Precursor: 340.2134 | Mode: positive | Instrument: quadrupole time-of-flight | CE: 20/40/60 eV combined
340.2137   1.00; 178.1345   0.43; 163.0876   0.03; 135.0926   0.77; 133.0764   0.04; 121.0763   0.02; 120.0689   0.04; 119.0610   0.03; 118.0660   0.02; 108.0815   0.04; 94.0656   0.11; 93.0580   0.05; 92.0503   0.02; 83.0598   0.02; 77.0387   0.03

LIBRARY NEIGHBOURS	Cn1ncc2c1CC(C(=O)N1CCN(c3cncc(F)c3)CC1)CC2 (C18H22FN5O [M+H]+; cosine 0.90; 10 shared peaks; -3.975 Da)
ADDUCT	[M+H]+
FORMULA	C19H25N5O
FRAGMENTS	178.1345 C10H16N3+; 135.0926 C8H11N2+; 108.0815 C7H10N+; 94.0656 C6H8N+; 93.0580 C6H7N+
SMILES	Cc1ccncc1N1CCN(C(=O)C2CCc3cnn(C)c3C2)CC1
